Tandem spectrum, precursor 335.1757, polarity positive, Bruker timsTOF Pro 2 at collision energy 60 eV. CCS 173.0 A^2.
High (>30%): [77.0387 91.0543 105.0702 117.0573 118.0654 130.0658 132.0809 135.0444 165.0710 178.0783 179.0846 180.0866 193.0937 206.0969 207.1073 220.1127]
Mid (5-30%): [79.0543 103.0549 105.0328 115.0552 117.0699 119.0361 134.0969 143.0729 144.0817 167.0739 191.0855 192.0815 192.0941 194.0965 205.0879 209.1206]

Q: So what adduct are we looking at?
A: [M+H-H2O]+
Q: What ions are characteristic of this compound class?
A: 91.0543 = benzyl/tropylium; 77.0387 = phenyl
Q: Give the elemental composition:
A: C21H24N2O3
Q: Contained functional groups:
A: amide; lactam; alcohol; benzene ring
Q: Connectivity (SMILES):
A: CCc1ccccc1N1CC(C(=O)NCc2cccc(CO)c2)CC1=O
